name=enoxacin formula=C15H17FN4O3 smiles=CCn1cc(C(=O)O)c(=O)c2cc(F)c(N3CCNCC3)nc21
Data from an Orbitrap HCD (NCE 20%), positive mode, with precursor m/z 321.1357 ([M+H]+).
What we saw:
206.0726 3, 229.1087 3, 234.1039 30, 257.1399 40, 277.1463 51, 303.1248 3, 321.1359 100
